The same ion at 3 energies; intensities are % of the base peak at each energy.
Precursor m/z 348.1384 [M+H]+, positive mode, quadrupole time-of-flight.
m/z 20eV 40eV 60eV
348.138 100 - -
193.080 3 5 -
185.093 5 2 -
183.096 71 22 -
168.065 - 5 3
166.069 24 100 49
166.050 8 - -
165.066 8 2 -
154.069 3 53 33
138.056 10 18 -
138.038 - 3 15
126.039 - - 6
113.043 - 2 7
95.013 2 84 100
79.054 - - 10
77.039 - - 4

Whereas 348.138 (C17H22N3O3S+) is the most intense fragment under gentle conditions, 95.013 (C5H3O2+) prevails under harsh ones.
1. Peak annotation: 183.096 C9H15N2S+, 166.069 C9H12NS+, 154.069 C8H12NS+, 138.056 C7H8NO2+, 138.038 C7H8NS+, 95.013 C5H3O2+
2. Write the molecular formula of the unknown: C17H21N3O3S
3. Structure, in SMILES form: C(=O)(NCCc1nc2c(s1)CCCC2)C(C)NC(=O)c1ccoc1
